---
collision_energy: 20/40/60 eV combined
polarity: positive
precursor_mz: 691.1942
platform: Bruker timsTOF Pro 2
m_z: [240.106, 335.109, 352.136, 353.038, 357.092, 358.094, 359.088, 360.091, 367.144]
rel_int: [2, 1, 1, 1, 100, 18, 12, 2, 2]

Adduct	[2M+Na]+
Formula	C13H22N2O4S2
Smiles	CCc1ccc(S(=O)(=O)NCC(C)(C)NS(C)(=O)=O)cc1
